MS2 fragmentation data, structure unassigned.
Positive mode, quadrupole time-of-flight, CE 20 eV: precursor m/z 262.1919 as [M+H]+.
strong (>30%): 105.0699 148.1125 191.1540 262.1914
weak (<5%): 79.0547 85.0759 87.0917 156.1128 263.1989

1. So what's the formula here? C15H23N3O
2. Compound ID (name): (2S)-2-amino-1-{4-[(2-methylphenyl)methyl]piperazin-1-yl}propan-1-one
3. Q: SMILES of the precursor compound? Cc1ccccc1CN1CCN(C(=O)C(C)N)CC1
